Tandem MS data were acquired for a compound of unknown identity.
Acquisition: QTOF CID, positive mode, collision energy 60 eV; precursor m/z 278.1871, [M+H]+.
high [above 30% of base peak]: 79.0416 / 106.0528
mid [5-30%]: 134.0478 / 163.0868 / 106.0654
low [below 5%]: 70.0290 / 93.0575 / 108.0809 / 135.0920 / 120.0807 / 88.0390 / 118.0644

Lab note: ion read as [M+H]+, so M = 278.1871 - 1.0073 = 277.1798 Da.
The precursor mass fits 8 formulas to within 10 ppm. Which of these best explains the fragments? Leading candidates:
C8H23N9S +0.4 ppm, 53%
C12H24FN3O3 -1.2 ppm, 2%
C15H23N3O2 +2.9 ppm, 98%
C8H20FN9O +8.4 ppm, 94%
The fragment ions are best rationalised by C15H23N3O2 (delta +2.9 ppm, RDBE 6).
Fragment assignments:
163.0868 C9H11N2O+, loss of C6H13NO
134.0478 C7H6N2O+, loss of C8H18NO
106.0654 C7H8N+, loss of C8H16N2O2
106.0528 C6H6N2+, loss of C9H18NO2
93.0575 C6H7N+, loss of C9H17N2O2
79.0416 C5H5N+, loss of C10H19N2O2
70.0290 C3H4NO+, loss of C12H20N2O
Structure: CCC(NC(=O)N1CCOCC1CC)c1ccncc1 (C15H23N3O2).
